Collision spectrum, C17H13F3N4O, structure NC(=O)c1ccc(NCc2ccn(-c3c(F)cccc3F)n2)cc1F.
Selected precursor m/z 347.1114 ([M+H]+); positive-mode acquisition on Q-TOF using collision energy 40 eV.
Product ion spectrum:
Big peaks (> 30 %) | 193.0578
Mid-size peaks (5–30 %) | 140.0312 153.0390
Small peaks (≤ 5 %) | 166.0467 173.0513 [C10H6FN2+] 330.0852 [C17H11F3N3O+]
Ion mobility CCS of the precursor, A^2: 182.9
